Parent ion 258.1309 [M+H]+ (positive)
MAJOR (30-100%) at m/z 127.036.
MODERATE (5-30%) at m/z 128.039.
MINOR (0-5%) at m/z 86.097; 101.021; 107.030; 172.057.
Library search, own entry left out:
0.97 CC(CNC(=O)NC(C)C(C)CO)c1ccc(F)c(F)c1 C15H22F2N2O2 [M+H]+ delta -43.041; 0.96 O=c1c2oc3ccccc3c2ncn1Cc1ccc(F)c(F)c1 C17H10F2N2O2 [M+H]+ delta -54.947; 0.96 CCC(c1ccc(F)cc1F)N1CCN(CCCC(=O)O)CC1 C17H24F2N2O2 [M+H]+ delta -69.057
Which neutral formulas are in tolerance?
C13H17F2NO2 (+3.5 ppm), C7H19N3O7 (+5.1 ppm), C10H21F2NO2S (-9.7 ppm); 12 CHNOPSFCl formulas within 10 ppm
Proposed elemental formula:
C13H17F2NO2
Annotated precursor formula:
C13H18F2NO2+
Structure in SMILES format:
CC(C)C(O)CNC(=O)Cc1ccc(F)cc1F
Which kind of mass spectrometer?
Bruker timsTOF Pro 2
Energy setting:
40 eV
